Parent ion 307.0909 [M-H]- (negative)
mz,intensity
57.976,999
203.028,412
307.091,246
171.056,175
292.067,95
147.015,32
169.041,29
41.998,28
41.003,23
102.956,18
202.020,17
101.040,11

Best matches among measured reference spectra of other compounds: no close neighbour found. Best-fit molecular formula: C18H16N2OS. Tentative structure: CC(Sc1nc(=O)cc(-c2ccccc2)[nH]1)c1ccccc1. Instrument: Orbitrap ID-X, MSn scans merged into one pseudo-MS2. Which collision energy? NCE 20/30/40/60 merged.
